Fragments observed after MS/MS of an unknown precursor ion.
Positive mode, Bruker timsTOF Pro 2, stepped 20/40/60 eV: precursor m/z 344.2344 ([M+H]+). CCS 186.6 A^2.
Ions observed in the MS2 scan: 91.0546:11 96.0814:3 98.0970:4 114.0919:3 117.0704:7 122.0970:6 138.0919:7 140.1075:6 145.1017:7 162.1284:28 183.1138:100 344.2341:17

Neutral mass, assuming [M+H]+: 344.2344 - 1.0073 = 343.2271 Da.
Formula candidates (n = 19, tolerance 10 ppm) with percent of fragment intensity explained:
C17H30FN3O3 0.0 ppm, 92%
C13H29N9S +1.3 ppm, 92%
C20H29N3O2 +3.3 ppm, 100%
best_formula=C20H29N3O2 ppm_error=+3.3 rdbe=8
Here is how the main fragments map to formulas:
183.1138 C9H15N2O2+, loss of C11H15N
162.1284 C11H16N+, loss of C9H14N2O2
145.1017 C11H13+, loss of C9H17N3O2
140.1075 C8H14NO+, loss of C12H16N2O
138.0919 C8H12NO+, loss of C12H18N2O
122.0970 C8H12N+, loss of C12H18N2O2
117.0704 C9H9+, loss of C11H21N3O2
98.0970 C6H12N+, loss of C14H18N2O2
91.0546 C7H7+, loss of C13H23N3O2; benzyl/tropylium
Fragment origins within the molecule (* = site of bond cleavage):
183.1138 *C(=O)NCC1CN2CCCC2CO1
162.1284 *N1CCC(Cc2ccccc2)C1
145.1017 *CCC(C*)Cc1ccccc1
140.1075 *CC1CN2CCCC2CO1
Name: 3-benzyl-N-({hexahydro-1H-pyrrolo[2,1-c][1,4]oxazin-3-yl}methyl)pyrrolidine-1-carboxamide; Formula: C20H29N3O2; SMILES: O=C(NCC1CN2CCCC2CO1)N1CCC(Cc2ccccc2)C1
